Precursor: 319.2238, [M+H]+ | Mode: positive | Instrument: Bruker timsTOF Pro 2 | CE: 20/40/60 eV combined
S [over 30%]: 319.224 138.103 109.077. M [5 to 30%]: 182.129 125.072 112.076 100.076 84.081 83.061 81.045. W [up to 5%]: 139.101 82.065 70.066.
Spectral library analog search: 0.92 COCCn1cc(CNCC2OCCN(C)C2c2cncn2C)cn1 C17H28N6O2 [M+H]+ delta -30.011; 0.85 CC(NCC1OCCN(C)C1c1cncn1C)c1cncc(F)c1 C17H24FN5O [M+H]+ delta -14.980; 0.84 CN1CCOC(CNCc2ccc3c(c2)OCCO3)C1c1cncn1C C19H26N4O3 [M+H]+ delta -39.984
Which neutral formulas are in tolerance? C16H34N2S2 (+0.6 ppm), C16H26N6O (-0.9 ppm), C16H31FN2OS (+7.6 ppm), C20H30O3 (-9.3 ppm); 13 CHNOPSFCl formulas within 10 ppm
Elemental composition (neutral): C16H26N6O
Diagnostic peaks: 100.076 = methylene-morpholinium
Candidate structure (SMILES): CCn1cc(CNCC2OCCN(C)C2c2cncn2C)cn1
